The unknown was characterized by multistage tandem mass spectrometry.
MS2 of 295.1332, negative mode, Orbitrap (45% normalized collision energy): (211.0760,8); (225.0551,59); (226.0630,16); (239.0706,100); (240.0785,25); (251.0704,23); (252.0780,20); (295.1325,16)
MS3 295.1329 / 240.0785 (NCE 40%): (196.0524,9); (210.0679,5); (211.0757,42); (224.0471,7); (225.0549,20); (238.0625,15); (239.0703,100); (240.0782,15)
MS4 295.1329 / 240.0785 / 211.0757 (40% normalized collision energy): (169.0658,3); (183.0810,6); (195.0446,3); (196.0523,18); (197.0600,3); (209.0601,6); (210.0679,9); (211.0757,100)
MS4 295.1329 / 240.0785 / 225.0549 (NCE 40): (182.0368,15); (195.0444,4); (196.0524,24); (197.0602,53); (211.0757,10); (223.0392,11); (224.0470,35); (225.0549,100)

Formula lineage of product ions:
C19H19O3-, minus C4H7 gives C15H12O3-, minus CHO gives C14H11O2-
C19H19O3-, minus C4H7 gives C15H12O3-, minus CH3 gives C14H9O3-
ADDUCT	[M-H]-
FORMULA	C19H20O3
NAME	3,9-dimethyl-8-(3-methylbut-2-enyl)dibenzouran-1,7-diol
SMILES	CC(C)=CCc1c(O)cc2oc3cc(C)cc(O)c3c2c1C
